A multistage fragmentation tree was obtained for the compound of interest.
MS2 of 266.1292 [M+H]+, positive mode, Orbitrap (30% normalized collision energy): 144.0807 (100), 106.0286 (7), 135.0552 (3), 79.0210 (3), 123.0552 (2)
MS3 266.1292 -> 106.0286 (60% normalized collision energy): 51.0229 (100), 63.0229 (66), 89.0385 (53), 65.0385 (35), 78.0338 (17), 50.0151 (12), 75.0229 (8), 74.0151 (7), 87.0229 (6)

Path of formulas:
C16H16N3O+ -(C10H12N2)-> C6H4NO+
{"formula": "C16H15N3O", "class": "Organoheterocyclic compounds > Indoles and derivatives > Indoles", "name": "Nicotredole", "smiles": "O=C(NCCc1c[nH]c2ccccc12)c1cccnc1"}
